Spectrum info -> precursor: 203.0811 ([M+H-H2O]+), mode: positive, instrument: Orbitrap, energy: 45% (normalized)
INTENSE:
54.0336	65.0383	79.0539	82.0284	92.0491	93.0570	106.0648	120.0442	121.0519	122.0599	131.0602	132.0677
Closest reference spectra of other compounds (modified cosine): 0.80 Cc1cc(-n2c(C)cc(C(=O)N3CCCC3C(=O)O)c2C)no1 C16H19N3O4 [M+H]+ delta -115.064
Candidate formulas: C11H12N2O3 (-1.8 ppm), C6H13ClN6O (+2.1 ppm), C6H12F4N2O2 (+4.1 ppm); 4 CHNOPSFCl formulas within 5 ppm
So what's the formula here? C11H12N2O3
Structural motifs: carboxylic acid
What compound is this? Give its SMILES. Cc1cc(-n2c(C)cc(C(=O)O)c2C)no1
